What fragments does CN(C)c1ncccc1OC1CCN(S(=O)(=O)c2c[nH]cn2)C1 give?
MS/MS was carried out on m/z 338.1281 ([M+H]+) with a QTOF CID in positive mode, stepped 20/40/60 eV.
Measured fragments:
70.0651;0.07 C4H8N+
96.0446;0.10 C5H6NO+
124.0635;0.34
130.9913;0.04 C3H3N2O2S+
137.0712;0.05 C7H9N2O+
139.0871;0.73 C7H11N2O+
208.1447;0.06 C11H18N3O+
338.1287;1.00 C14H20N5O3S+
